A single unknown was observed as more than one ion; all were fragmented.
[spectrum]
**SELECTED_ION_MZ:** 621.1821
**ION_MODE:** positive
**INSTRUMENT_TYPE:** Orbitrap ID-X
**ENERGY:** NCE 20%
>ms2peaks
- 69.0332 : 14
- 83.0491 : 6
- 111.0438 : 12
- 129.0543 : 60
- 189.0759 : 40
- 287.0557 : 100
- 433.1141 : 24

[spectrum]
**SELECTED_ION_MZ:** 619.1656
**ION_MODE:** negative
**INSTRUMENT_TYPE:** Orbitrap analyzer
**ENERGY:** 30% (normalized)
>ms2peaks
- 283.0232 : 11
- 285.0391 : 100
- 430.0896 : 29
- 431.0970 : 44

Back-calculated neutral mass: 620.1748 from 621.1821 as [M+H]+; 620.1729 from 619.1656 as [M-H]-.
Formula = C29H32O15
Fragments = from the [M-H]- precursor, 431.0970 C21H19O10-, 430.0896 C21H18O10-, 285.0391 C15H9O6-, 283.0232 C15H7O6-
Class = Phenylpropanoids and polyketides > Flavonoids > Flavonoid glycosides
Smiles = CC(=O)OC1C(C)OC(Oc2c(-c3ccc(O)cc3)oc3cc(OC4OC(C)C(O)C(O)C4O)cc(O)c3c2=O)C(O)C1O
